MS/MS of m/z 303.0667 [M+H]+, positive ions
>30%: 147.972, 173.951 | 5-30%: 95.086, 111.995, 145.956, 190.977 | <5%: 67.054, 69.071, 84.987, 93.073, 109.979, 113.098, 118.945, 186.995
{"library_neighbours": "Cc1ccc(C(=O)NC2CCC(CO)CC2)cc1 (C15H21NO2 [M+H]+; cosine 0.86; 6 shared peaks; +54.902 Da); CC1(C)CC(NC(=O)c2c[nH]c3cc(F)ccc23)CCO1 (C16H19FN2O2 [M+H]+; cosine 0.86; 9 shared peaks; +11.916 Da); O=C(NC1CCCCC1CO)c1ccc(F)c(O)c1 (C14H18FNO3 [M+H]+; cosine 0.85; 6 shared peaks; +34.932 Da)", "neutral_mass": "302.0589", "candidate_formulas": "C13H16Cl2N2O2 (+1.8 ppm), C11H11F5O4 (+5.5 ppm), C7H16FN4O4PS (-6.5 ppm), C13H15FO5S (-9.9 ppm); 66 CHNOPSFCl formulas within 10 ppm", "formula": "C13H16Cl2N2O2", "smiles": "CC1(C)CC(NC(=O)c2c(Cl)cncc2Cl)CCO1", "instrument": "Bruker timsTOF Pro 2", "collision_energy": "40 eV", "ccs": "161.5"}
